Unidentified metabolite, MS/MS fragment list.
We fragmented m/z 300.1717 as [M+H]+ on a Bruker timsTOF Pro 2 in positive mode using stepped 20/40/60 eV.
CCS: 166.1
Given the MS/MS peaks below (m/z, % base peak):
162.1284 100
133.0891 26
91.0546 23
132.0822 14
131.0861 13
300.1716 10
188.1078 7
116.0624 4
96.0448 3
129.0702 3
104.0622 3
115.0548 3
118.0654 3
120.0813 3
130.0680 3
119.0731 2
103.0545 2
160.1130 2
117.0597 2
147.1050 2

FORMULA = C17H21N3O2
SMILES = Cc1cc(CNC(=O)N(C)CC2(c3ccccc3)CC2)on1
